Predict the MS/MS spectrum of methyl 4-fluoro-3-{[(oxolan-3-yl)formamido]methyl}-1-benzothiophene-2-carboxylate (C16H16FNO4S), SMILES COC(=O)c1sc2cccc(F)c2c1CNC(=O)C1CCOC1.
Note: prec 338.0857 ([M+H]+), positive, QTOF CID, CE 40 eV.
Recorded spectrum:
165.0174:11[C9H6FS+] 193.0124:100[C10H6FOS+] 195.0277:3[C10H8FOS+] 208.0237:16[C10H7FNOS+] 223.0230:71[C11H8FO2S+]
